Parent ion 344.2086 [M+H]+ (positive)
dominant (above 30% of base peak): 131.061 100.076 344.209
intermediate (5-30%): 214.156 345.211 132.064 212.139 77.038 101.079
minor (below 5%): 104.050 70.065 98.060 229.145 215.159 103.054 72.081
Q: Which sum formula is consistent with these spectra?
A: C18H25N5O2
Q: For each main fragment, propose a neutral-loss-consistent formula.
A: 214.156 C10H20N3O2+, 212.139 C10H18N3O2+, 131.061 C8H7N2+, 100.076 C5H10NO+, 77.038 C6H5+, 70.065 C4H8N+
Q: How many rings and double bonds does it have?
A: 9
Q: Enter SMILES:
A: O=C(CN1CCOCC1)N1CCN(Cc2cccc3cn[nH]c23)CC1
Q: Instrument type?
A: Bruker timsTOF Pro 2
Q: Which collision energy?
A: stepped 20/40/60 eV
Q: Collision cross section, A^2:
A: 174.5
